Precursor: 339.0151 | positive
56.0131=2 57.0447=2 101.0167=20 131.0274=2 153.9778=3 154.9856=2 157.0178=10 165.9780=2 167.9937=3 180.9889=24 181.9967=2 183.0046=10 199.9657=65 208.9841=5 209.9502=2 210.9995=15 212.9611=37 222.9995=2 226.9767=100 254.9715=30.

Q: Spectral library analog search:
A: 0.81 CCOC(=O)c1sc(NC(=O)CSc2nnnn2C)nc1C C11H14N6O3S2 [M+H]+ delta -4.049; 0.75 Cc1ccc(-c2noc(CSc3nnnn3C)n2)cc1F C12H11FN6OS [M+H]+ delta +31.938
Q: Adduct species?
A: [M+H]+
Q: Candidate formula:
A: C11H10N6OS3
Q: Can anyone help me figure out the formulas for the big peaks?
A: 254.9715 C9H7N2OS3+, 226.9767 C8H7N2S3+, 180.9889 C7H5N2S2+
Q: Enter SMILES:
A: Cn1nnnc1SCC(=O)Nc1nc(-c2cccs2)cs1
Q: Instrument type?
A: Orbitrap ID-X
Q: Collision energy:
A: NCE 30%
